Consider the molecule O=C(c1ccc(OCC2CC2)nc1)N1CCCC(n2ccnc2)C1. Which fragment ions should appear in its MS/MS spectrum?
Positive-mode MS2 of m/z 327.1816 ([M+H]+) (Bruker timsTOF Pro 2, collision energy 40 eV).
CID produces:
122.024(100) C6H4NO2+ | 176.071(33) C10H10NO2+ | 84.081(10) C5H10N+ | 205.098(6) C11H13N2O2+ | 94.029(4) C5H4NO+
